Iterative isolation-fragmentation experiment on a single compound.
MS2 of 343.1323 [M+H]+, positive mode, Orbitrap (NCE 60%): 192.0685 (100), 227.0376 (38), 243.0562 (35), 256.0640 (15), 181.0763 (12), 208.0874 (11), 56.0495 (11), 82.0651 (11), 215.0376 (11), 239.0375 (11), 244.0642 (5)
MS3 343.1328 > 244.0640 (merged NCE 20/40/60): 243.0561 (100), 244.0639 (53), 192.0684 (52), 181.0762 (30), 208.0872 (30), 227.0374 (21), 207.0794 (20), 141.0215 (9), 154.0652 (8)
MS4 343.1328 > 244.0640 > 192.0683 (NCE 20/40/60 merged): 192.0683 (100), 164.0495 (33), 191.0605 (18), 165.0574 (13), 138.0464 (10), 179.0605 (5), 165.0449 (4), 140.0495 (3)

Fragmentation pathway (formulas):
C18H20ClN4O+ -(C5H9NO)-> C13H11ClN3+ -(ClH3N)-> C13H8N2+
{"formula": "C18H19ClN4O", "smiles": "c1ccc2c(c1)C(N1CC[N+](C)([O-])CC1)=Nc1cc(Cl)ccc1N2", "name": "Clozapine N-oxide"}
